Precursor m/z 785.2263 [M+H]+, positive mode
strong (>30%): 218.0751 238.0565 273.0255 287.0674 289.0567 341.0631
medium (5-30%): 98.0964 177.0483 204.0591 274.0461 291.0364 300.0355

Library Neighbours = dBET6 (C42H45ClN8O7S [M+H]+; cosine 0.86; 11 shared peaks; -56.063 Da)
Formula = C38H37ClN8O7S
Fragments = 274.0461 C12H8N3O5+, 218.0751 C11H12N3S+, 204.0591 C10H10N3S+, 177.0483 C9H9N2S+, 98.0964 C6H12N+
Smiles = Cc1sc2c(c1C)C(c1ccc(Cl)cc1)=NC(CC(=O)NCCCCNC(=O)COc1cccc3c1C(=O)N(C1CCC(=O)NC1=O)C3=O)c1nnc(C)n1-2
Name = dBET1
Instrument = Orbitrap ID-X
Collision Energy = NCE 60
